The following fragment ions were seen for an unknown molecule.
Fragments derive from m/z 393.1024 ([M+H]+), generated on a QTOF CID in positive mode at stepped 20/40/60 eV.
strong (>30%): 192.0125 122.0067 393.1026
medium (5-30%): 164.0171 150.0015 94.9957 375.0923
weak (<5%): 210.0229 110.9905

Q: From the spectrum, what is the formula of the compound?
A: C20H16N4O3S
Q: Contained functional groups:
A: amide, benzene ring, thiophene, pyrimidine
Q: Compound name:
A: 5-methyl-N-[2-methyl-4-(pyrimidin-2-yloxy)phenyl]-2-(thiophen-2-yl)-1,3-oxazole-4-carboxamide
Q: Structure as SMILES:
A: Cc1cc(Oc2ncccn2)ccc1NC(=O)c1nc(-c2cccs2)oc1C
